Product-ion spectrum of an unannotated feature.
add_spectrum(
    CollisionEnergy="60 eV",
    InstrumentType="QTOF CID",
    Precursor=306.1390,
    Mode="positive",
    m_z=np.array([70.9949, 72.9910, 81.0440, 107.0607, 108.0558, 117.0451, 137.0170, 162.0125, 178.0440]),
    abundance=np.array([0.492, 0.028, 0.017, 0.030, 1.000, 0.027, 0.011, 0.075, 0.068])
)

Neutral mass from [M+H]+: 306.1390 - 1.0073 = 305.1317 Da.
10 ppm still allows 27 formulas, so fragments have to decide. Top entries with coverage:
C11H20FN5O2S -1.5 ppm, 93%
C14H19N5OS +2.3 ppm, 98%
C11H17F2N5O3 +5.8 ppm, 98%
Explained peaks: C14H19N5OS ties C11H17F2N5O3. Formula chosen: C14H19N5OS (+2.3 ppm, RDBE 8).
Fragment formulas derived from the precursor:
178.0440 C8H8N3S+, loss of C6H12N2O
162.0125 C7H4N3S+, loss of C7H16N2O
107.0607 C6H7N2+, loss of C8H13N3OS
The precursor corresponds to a C14H19N5OS species with structure CC(=O)N1CCN(Cc2csc(-c3cnn(C)c3)n2)CC1.
